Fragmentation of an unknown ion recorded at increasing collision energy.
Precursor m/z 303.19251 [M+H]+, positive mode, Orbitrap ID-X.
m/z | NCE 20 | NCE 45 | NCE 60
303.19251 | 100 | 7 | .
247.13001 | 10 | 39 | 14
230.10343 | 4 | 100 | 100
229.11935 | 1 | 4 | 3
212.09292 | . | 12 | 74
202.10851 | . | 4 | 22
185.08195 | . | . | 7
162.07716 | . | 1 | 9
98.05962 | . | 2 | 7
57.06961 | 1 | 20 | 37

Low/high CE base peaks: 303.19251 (C15H23N6O+) / 230.10343 (C11H12N5O+).
{"formula": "C15H22N6O", "smiles": "n1(C)ncc2c(N3CCC(C(=O)NC(C)(C)C)C3)ncnc21"}
